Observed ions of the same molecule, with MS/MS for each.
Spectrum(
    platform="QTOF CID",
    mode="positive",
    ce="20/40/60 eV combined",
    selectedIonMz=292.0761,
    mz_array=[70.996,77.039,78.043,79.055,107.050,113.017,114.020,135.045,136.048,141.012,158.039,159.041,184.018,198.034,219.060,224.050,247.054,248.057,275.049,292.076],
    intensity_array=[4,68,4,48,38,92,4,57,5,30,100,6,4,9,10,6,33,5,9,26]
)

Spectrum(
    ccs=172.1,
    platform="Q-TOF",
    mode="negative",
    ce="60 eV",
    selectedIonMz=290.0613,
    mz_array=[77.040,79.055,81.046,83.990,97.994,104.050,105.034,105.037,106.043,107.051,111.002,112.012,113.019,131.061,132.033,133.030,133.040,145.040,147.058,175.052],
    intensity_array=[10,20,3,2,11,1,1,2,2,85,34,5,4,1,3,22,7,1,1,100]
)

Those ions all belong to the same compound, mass 291.0688 from 292.0761 as [M+H]+, 291.0686 from 290.0613 as [M-H]-.
Q: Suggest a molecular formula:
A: C13H13N3O3S
Q: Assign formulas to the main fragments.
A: from the [M-H]- precursor, 133.030 C8H5O2-; 111.002 C4H3N2S-; 107.051 C7H7O-; 97.994 C3H2N2S-; 79.055 C6H7-
Q: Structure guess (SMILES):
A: C1C(C(=O)Nc2nc(CC(N)=O)cs2)C1c1ccco1
Q: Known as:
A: N-[4-(carbamoylmethyl)-1,3-thiazol-2-yl]-2-(furan-2-yl)cyclopropane-1-carboxamide
